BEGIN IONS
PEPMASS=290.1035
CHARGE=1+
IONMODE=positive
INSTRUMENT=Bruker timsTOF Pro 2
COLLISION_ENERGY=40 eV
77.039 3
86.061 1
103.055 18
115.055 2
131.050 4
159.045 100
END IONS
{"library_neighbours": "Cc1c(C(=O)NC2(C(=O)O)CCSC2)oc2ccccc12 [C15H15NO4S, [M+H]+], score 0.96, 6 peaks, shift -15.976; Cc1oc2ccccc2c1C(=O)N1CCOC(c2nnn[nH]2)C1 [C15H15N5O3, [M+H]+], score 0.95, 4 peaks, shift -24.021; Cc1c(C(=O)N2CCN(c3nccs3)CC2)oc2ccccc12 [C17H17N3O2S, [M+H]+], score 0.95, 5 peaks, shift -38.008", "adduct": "[M+H]+", "neutral_mass": "289.0950", "formula": "C15H15NO5", "precursor_ion": "C15H16NO5+", "smiles": "Cc1c(C(=O)N2CCOCC2C(=O)O)oc2ccccc12"}
